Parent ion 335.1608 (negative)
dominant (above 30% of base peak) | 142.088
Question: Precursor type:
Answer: [M-H]-
Question: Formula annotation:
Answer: C17H24N2O5
Question: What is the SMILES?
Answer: COc1ccc(OCCNC(=O)N2CCC(C)(C(=O)O)CC2)cc1
Question: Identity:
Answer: 1-{[2-(4-methoxyphenoxy)ethyl]carbamoyl}-4-methylpiperidine-4-carboxylic acid
Question: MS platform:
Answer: Bruker timsTOF Pro 2
Question: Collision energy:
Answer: 40 eV
Question: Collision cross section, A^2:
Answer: 176.5
